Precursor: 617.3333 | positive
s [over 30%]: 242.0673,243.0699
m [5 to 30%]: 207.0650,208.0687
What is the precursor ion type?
[M+Na]+
Formulas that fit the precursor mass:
C31H43FN8O3 (-0.2 ppm), C34H50F3O3P (-1.5 ppm), C30H50N4O6S (-1.7 ppm), C29H48FN6O4P (-3.0 ppm); 151 CHNOPSFCl formulas within 5 ppm
Anyone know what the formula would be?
C31H43FN8O3
Precursor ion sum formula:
C31H43FN8NaO3+
Instrument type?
Orbitrap ID-X
Which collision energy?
NCE 45
